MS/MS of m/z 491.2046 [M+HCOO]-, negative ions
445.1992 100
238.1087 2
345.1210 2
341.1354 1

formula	C24H26N6O3
fragments	445.1992 C24H25N6O3-
groups	amide, methoxy, benzene ring, pyrazole, pyrimidine
smiles	COc1cc(OC)cc(C(=O)NCCn2ncc3c(NCCc4ccccc4)ncnc32)c1
instrument	Orbitrap ID-X
collision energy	NCE 20
